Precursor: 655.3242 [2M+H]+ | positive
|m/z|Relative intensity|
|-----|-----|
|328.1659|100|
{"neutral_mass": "327.1583", "formula": "C18H21N3O3", "instrument": "Bruker timsTOF Pro 2", "collision_energy": "20 eV", "ccs": "266.2"}
